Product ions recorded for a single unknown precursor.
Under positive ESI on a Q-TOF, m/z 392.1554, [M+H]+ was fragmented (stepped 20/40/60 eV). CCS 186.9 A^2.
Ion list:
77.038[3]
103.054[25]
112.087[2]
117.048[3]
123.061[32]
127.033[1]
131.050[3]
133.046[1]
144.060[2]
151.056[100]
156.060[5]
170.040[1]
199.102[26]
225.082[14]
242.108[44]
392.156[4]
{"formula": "C18H22FN5O2S", "smiles": "CCc1nsc(N2CCN(C(=O)NC3CCOc4c(F)cccc43)CC2)n1", "name": "4-(3-ethyl-1,2,4-thiadiazol-5-yl)-N-[(4S)-8-fluoro-3,4-dihydro-2H-1-benzopyran-4-yl]piperazine-1-carboxamide"}
